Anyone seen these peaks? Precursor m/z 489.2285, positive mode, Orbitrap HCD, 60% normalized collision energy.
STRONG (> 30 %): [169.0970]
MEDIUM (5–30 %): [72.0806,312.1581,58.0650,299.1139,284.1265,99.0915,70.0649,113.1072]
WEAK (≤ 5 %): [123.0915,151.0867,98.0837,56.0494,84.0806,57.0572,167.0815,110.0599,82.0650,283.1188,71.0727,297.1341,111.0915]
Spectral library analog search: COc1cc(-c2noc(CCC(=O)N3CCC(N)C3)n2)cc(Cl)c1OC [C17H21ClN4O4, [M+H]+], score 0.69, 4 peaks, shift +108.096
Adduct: [M+H]+
Monoisotopic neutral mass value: 488.2206
Candidate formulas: C28H32ClF3N2 (+1.3 ppm), C23H32N6O4S (+1.3 ppm), C26H31F3N4S (-1.9 ppm), C18H32F4N6O3S (+4.0 ppm); 120 CHNOPSFCl formulas within 5 ppm
Based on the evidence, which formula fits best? C23H32N6O4S
Resolved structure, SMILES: CCCc1nc(C)c2c(=O)nc(-c3cc(S(=O)(=O)N4CCN(CC)CC4)ccc3OCC)[nH]n12
